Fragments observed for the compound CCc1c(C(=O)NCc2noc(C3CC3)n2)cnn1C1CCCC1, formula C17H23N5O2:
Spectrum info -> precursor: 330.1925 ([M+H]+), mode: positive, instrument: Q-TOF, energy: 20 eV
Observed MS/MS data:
123.056/45, 191.119/100, 262.130/7, 330.193/26
